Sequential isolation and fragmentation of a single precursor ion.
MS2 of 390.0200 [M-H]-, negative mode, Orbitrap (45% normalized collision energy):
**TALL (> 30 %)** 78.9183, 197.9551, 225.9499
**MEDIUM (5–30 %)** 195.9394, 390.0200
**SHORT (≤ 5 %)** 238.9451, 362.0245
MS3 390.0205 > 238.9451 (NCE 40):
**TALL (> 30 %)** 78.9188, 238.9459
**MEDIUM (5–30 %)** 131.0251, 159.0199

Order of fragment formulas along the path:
C15H13BrN5O3- -(C7H9N3O)-> C8H4BrN2O2-
Formula: C15H14BrN5O3
Smiles: O=C1COc2cc(Br)cc(C(=O)NCc3nncn3C3CC3)c2N1
